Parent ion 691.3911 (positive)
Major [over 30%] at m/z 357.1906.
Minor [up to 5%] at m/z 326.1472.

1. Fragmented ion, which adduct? [2M+Na]+
2. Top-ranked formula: C17H26N4O3
3. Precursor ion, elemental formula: C34H52N8NaO6+
4. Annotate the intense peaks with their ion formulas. 357.1906 C17H26N4NaO3+
5. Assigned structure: CNC(=O)NCCNC(=O)CNC(=O)c1ccc(C(C)(C)C)cc1
6. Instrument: Bruker timsTOF Pro 2
7. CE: stepped 20/40/60 eV
8. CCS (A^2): 266.3
